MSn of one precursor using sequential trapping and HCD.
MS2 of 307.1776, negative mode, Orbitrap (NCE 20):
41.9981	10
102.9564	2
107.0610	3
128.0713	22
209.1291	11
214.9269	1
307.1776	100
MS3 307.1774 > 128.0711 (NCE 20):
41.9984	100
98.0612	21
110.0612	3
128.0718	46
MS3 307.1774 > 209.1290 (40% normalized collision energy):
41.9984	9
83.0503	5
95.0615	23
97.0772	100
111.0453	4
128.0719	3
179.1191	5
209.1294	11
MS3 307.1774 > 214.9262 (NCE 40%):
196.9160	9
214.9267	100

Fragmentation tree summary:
C15H23N4O3- -(C4H6N2O)-> C11H17N2O2-
1. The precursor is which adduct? [M-H]-
2. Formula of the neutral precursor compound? C15H24N4O3
3. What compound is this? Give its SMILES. O=C(NCC)N1CCCCC1c1nnc(C2CCOCC2)o1
